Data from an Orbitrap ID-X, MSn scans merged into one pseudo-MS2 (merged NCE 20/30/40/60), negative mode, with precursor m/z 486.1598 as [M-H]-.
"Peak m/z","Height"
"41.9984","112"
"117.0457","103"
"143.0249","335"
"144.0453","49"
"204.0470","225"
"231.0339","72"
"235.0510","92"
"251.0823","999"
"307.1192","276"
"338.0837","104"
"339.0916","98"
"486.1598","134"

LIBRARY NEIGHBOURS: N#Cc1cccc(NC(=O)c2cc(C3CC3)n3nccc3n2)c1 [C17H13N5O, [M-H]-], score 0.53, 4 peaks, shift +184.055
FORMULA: C26H25N5O3S
FRAGMENTS: 339.0916 C17H15N4O2S-; 307.1192 C17H15N4O2-; 41.9984 CNO-
GROUPS: amide; methoxy; thioether; benzene ring
SMILES: COc1ccccc1C(=O)Nc1ccc(-c2nnc(SCC(=O)Nc3ccc(C)cc3)n2C)cc1
